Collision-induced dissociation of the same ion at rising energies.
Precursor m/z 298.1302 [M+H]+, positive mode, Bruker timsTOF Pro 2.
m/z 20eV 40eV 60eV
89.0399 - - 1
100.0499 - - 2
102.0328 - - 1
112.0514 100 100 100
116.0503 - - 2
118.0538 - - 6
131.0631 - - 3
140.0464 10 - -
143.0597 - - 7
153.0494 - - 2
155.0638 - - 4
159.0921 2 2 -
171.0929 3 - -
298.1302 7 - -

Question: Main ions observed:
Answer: 140.0464 C5H6N3O2+, 112.0514 C4H6N3O+
Question: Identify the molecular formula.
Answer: C15H15N5O2
Question: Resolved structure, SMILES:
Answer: Cn1cnn(CC(=O)N(c2ccc(C#N)cc2)C2CC2)c1=O
Question: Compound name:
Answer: N-(4-cyanophenyl)-N-cyclopropyl-2-(4-methyl-5-oxo-4,5-dihydro-1H-1,2,4-triazol-1-yl)acetamide
